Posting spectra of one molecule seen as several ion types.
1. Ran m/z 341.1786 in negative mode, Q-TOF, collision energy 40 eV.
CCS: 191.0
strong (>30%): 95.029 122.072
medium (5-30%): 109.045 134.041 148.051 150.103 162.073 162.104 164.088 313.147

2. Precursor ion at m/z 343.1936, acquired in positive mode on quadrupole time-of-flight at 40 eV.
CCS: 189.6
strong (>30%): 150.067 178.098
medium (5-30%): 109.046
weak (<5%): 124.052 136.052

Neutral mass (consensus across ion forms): 342.1859 from 341.1786 as [M-H]-, 342.1863 from 343.1936 as [M+H]+
What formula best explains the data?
C19H23FN4O
Determine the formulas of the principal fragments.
from the [M+H]+ precursor, 178.098 C9H12N3O+; 150.067 C7H8N3O+; 109.046 C7H6F+
Annotated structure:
Cn1nc(C2CCC2)cc1NC(=O)N(Cc1ccc(F)cc1)C1CC1
